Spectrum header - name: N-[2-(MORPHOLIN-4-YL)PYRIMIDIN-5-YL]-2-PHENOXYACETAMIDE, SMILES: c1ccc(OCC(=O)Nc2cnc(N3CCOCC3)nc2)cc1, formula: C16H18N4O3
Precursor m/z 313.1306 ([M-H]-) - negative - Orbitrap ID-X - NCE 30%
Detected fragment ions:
313.130	19	C16H17N4O3-
255.124	100	C14H15N4O-
180.077	19
93.034	37	C6H5O-
